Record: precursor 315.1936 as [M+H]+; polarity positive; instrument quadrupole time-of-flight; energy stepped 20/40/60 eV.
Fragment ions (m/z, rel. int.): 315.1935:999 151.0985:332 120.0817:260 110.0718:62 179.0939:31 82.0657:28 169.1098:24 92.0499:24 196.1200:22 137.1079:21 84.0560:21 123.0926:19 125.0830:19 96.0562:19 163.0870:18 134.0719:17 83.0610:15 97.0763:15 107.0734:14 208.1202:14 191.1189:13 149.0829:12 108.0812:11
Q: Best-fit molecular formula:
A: C16H22N6O
Q: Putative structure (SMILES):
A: Cc1ccc(CCNC(=O)C2Cn3c(C)nnc3CN2C)nc1
